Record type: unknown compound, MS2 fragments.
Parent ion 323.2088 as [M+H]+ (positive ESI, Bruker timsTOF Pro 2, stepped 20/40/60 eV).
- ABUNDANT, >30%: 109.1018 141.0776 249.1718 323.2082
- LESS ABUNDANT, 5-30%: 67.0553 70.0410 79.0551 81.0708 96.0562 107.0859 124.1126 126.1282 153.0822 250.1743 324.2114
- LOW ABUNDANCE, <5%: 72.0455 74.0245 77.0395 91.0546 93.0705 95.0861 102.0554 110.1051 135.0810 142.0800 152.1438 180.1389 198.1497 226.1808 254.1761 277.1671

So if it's [M+H]+, the molecule itself is 323.2088 - 1.0073 = 322.2015 Da.
Filtering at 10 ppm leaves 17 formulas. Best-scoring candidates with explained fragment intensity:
C16H26N4O3 +3.2 ppm, 81%
C11H27ClN8O +5.9 ppm, 49%
C10H27N8O2P +6.4 ppm, 78%
C9H23FN10O2 +8.0 ppm, 78%
C11H24F2N8O -8.0 ppm, 80%
Best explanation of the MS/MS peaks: C16H26N4O3 (+3.2 ppm, RDBE 6).
Which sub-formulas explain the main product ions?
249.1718 C13H21N4O+, loss of C3H6O2
141.0776 C5H9N4O+, loss of C11H18O2
126.1282 C8H16N+, loss of C8H11N3O3
109.1018 C8H13+, loss of C8H14N4O3
67.0553 C5H7+, loss of C11H20N4O3
Pretty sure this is ethyl 2-cycloheptyl-2-[2-(1H-1,2,4-triazol-1-yl)propanamido]acetate, C16H26N4O3, SMILES n1cnn(C(C)C(=O)NC(C(=O)OCC)C2CCCCCC2)c1.
Other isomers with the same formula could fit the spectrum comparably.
